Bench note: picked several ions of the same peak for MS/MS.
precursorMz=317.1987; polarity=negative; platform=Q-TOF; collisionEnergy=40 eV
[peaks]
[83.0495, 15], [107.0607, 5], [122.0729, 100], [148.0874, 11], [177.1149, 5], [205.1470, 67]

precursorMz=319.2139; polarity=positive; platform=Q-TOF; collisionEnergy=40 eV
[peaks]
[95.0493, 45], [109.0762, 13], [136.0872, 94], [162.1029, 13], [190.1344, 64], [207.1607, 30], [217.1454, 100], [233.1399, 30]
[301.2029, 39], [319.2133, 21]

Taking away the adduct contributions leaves 318.2060 from 317.1987 as [M-H]-, 318.2066 from 319.2139 as [M+H]+.
Formula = C17H26N4O2
Fragments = from the [M-H]- precursor, 205.1470 C11H17N4-; 148.0874 C8H10N3-; 122.0729 C6H8N3-; 107.0607 C6H7N2-; 83.0495 C5H7O-
Smiles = C1(NC(=O)C(C)(O)C2CC2)CCN(c2cc(C)nc(C)n2)CC1
